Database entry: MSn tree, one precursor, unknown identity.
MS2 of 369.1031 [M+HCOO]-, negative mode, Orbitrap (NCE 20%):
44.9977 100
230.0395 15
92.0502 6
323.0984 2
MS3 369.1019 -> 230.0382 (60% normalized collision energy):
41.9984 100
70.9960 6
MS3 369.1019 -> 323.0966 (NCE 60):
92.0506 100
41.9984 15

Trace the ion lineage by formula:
C18H17N4O3S- -(C7H9NO2)-> C11H8N3OS-
C18H17N4O3S- -(CH2O2)-> C17H15N4OS-
{"formula": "C17H16N4OS", "smiles": "O=C(NCCc1csc(-c2ccccn2)n1)Nc1ccccc1"}
